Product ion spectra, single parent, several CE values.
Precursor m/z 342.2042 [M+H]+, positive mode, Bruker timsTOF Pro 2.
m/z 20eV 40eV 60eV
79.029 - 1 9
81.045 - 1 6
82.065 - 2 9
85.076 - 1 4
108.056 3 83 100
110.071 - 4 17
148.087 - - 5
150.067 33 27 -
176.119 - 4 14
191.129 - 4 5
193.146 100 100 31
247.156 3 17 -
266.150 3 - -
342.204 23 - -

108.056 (C5H6N3+) becomes the base peak at high energy, while 193.146 (C10H17N4+) holds that role at low energy.
FRAGMENTS	247.156 C13H19N4O+, 193.146 C10H17N4+, 176.119 C10H14N3+, 150.067 C7H8N3O+, 110.071 C5H8N3+, 108.056 C5H6N3+
FORMULA	C17H23N7O
SMILES	C1CC(c2nnc3n2CCC3)CCN1C(=O)CCNc1ncccn1
